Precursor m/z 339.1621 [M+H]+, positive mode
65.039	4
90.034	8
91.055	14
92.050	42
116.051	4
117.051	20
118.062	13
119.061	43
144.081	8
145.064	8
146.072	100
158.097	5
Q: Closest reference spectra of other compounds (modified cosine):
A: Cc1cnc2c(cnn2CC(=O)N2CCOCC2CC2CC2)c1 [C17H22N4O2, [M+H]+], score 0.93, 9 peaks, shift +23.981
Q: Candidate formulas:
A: C19H19FN4O (+1.6 ppm), C22H18N4 (+5.0 ppm), C14H25F2N2O3P (-6.7 ppm), C10H22F4N4O4 (-8.6 ppm); 49 CHNOPSFCl formulas within 10 ppm
Q: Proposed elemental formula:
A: C19H19FN4O
Q: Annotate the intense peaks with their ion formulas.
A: 146.072 C8H8N3+; 144.081 C10H10N+; 91.055 C7H7+
Q: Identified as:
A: 1-(3-fluoro-3-phenylpyrrolidin-1-yl)-2-{5-methyl-1H-pyrazolo[3,4-b]pyridin-1-yl}ethan-1-one
Q: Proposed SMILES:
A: c1nn(CC(=O)N2CCC(F)(c3ccccc3)C2)c2ncc(C)cc12
Q: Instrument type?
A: Bruker timsTOF Pro 2
Q: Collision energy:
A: 60 eV
Q: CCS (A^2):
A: 183.9
